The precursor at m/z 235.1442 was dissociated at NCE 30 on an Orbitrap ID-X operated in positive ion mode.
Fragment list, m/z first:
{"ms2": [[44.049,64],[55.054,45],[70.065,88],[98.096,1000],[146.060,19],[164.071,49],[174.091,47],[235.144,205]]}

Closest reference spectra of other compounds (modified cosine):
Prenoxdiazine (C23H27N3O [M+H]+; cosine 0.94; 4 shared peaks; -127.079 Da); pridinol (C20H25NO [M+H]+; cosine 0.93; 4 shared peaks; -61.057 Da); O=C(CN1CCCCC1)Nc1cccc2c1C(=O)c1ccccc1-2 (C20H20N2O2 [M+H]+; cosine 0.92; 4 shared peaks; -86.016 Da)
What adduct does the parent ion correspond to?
[M+H]+
Formula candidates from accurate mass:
C13H18N2O2 (+0.4 ppm), C6H18N8S (-2.5 ppm), C10H19FN2O3 (-4.5 ppm); 4 CHNOPSFCl formulas within 5 ppm
What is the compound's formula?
C13H18N2O2
What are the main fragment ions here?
174.091 C11H12NO+; 164.071 C9H10NO2+; 98.096 C6H12N+; 70.065 C4H8N+; 44.049 C2H6N+
Enter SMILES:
CN1CCC(Nc2ccccc2C(=O)O)CC1
Name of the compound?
2-[(1-methylpiperidin-4-yl)amino]benzoic acid
